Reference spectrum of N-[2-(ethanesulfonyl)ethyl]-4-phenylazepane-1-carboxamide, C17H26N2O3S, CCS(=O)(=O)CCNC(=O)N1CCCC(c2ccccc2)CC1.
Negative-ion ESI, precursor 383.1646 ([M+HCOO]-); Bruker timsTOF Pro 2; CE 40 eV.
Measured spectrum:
* 63.9615  7 [O2S-]
* 78.9850  80 [CH3O2S-]
* 93.0005  17 [C2H5O2S-]
* 107.0165  100 [C3H7O2S-]
* 211.0233  2
